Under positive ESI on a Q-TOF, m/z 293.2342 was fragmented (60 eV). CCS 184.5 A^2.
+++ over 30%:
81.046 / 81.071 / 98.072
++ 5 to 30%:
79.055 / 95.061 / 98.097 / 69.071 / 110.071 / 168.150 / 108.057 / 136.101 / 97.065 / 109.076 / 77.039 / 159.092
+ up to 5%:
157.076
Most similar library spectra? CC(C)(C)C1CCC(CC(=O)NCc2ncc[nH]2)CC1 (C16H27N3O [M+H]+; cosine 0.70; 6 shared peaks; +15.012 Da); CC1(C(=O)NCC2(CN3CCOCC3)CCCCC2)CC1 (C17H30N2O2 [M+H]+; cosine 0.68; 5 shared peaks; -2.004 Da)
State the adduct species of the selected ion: [M+H]+
Calculate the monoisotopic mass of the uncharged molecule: 292.2263
Which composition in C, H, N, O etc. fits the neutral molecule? C16H28N4O
Determine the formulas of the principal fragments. 110.071 C5H8N3+, 98.097 C6H12N+, 98.072 C4H8N3+, 95.061 C5H7N2+, 81.071 C6H9+, 81.046 C4H5N2+, 79.055 C6H7+, 69.071 C5H9+
How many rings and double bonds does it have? 5
Suggested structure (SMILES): C(=O)(Nc1cnn(CCC(C)C)c1C)C1(CN)CCCC1
